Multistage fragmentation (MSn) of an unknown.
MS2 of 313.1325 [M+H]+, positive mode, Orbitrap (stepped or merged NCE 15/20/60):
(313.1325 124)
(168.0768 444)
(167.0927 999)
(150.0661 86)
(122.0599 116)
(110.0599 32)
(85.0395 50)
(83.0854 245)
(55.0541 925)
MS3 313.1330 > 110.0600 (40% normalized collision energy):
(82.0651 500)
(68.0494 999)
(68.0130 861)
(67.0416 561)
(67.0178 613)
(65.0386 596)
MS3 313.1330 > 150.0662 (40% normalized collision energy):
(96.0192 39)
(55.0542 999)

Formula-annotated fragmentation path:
C13H21N4O3S+ -(C6H13NO2S)-> C7H8N3O+
{"formula": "C13H20N4O3S", "smiles": "C1CCC(S(=O)(=O)NC(=O)c2cn(CC3CC3)nn2)CC1"}
